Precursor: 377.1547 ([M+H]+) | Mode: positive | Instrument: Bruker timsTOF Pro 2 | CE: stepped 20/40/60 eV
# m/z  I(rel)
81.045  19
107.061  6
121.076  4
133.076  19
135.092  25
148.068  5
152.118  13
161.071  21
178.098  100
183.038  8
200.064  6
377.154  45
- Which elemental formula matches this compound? C19H22ClFN4O
- Which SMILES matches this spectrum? O=C(NCC1(c2ccc(F)cc2Cl)CC1)N1CCCC(c2ccn[nH]2)C1
